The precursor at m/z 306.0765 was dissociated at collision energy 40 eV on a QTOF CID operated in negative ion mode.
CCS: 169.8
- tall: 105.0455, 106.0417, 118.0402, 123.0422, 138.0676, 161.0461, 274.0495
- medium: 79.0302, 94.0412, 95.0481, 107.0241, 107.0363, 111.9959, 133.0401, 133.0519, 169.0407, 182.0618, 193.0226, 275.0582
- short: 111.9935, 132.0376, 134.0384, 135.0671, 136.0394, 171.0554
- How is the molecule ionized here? [M-H]-
- Identify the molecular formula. C13H14ClN5O2
- For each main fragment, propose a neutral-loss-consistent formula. 161.0461 C7H5N4O-; 138.0676 C6H8N3O-; 118.0402 C6H4N3-
- Which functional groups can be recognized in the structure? amide; methoxy; pyridine; pyrrolidine; aryl chloride
- Translate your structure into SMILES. COC1CN(C(=O)c2ccncc2Cl)CC1c1c[nH]nn1
